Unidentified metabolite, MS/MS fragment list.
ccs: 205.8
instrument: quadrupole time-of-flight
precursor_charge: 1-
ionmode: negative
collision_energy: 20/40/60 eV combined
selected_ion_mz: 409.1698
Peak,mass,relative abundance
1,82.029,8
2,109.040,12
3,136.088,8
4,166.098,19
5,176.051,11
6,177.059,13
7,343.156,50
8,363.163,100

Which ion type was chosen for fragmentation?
[M+HCOO]-
MolecularFormula:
C18H22F2N4O2
Q: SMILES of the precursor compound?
CCC(NC(=O)N1CCOC(c2cnn(C)c2)C1)c1ccc(F)cc1F
Library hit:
N-[1-(2,4-difluorophenyl)propyl]-2-(1-methyl-1H-pyrazol-4-yl)morpholine-4-carboxamide
